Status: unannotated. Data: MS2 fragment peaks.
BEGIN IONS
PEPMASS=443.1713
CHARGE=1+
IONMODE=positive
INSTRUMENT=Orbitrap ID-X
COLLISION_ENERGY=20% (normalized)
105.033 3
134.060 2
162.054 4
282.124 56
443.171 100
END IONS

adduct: [M+H]+
fragments: 282.124 C16H16N3O2+; 162.054 C9H8NO2+
diagnostic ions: 105.033 = benzoyl
formula: C25H22N4O4
groups: amide; methoxy; benzene ring; pyrimidine
smiles: COc1ccc(-n2c(C)nc3ccc(NC(=O)CNC(=O)c4ccccc4)cc3c2=O)cc1
